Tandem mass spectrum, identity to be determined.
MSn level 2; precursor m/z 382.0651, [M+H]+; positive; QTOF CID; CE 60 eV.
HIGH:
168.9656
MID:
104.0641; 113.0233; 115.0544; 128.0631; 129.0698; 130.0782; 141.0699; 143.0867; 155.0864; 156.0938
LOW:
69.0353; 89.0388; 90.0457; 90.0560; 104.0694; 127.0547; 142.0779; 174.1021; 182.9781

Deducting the [M+H]+ adduct from the precursor gives 382.0651 - 1.0073 = 381.0578 Da.
Allowing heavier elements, C17H20BrNO4 fits at +0.7 ppm (RDBE 8).
Interpreting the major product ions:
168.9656 C7H6Br+, loss of C10H15NO4
141.0699 C11H9+, loss of C6H12BrNO4
130.0782 C10H10+, loss of C7H11BrNO4
129.0698 C10H9+, loss of C7H12BrNO4
113.0233 C5H5O3+, loss of C12H16BrNO
Fragment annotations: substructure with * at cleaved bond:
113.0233 *C(=O)C1CC1C(=O)O
Result: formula C17H20BrNO4, SMILES O=C(O)C1CC1C(=O)NCC1(c2ccc(Br)cc2)CCOCC1
